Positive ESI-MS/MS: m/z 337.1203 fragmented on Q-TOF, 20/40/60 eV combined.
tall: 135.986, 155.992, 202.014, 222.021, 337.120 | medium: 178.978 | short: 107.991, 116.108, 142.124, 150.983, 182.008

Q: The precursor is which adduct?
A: [M+H]+
Q: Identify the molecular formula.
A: C14H19F3N2O2S
Q: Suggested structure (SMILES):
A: CCC1CN(CCNC(=O)c2cscc2C(F)(F)F)CCO1
Q: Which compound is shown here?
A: N-[2-(2-ethylmorpholin-4-yl)ethyl]-4-(trifluoromethyl)thiophene-3-carboxamide
